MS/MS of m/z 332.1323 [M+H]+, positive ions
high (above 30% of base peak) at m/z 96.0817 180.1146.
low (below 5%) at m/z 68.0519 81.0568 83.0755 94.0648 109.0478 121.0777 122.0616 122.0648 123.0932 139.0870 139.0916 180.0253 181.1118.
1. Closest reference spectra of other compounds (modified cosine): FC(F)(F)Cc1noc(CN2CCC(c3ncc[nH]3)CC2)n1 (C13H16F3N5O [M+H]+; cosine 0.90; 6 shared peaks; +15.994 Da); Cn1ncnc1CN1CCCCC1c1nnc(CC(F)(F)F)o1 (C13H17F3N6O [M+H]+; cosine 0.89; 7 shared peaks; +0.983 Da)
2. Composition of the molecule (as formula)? C13H16F3N5O2
3. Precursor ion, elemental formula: C13H17F3N5O2+
4. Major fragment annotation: 96.0817 C6H10N+, 94.0648 C6H8N+
5. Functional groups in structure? tertiary amine, piperidine, trifluoromethyl
6. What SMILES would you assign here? C1CCCN(Cc2noc(C)n2)C1c1nnc(CC(F)(F)F)o1
7. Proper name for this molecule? 1-[(5-methyl-1,2,4-oxadiazol-3-yl)methyl]-2-[5-(2,2,2-trifluoroethyl)-1,3,4-oxadiazol-2-yl]piperidine
8. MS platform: Bruker timsTOF Pro 2
9. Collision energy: 40 eV
10. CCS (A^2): 171.3
